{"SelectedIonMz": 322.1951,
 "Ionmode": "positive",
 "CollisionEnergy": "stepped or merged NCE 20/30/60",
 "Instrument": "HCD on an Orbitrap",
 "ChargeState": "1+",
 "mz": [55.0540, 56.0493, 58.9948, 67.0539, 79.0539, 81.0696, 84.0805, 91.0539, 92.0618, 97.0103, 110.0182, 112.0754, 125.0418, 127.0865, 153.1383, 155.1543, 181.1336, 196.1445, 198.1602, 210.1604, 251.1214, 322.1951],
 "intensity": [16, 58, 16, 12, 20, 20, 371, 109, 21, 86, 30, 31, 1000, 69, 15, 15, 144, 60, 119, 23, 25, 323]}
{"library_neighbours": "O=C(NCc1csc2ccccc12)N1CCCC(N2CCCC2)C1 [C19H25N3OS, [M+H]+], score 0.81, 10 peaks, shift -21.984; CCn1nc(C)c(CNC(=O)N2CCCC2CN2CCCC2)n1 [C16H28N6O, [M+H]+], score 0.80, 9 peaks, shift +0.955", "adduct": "[M+H]+", "formula": "C17H27N3OS", "fragments": "181.1336 C10H17N2O+, 125.0418 C7H9S+, 84.0805 C5H10N+", "diagnostic_ions": "84.0805 = tetrahydropyridinium (piperidine type)", "smiles": "c1(CC)ccc(CNC(=O)N2CCCC(N3CCCC3)C2)s1"}
